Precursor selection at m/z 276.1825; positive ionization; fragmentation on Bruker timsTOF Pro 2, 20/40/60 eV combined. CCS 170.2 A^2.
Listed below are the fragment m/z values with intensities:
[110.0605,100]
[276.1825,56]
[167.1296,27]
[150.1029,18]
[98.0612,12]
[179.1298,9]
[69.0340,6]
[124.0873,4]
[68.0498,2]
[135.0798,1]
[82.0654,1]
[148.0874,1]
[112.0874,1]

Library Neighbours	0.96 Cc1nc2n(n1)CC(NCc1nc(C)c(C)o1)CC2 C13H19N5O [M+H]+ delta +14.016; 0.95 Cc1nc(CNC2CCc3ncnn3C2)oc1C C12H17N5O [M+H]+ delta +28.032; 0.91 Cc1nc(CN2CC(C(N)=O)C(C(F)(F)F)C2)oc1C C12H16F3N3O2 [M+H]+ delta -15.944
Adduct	[M+H]+
Formula	C14H21N5O
Fragments	179.1298 C9H15N4+, 167.1296 C8H15N4+, 150.1029 C8H12N3+, 110.0605 C6H8NO+, 98.0612 C5H8NO+
Smiles	CCc1nc2n(n1)CC(NCc1nc(C)c(C)o1)CC2
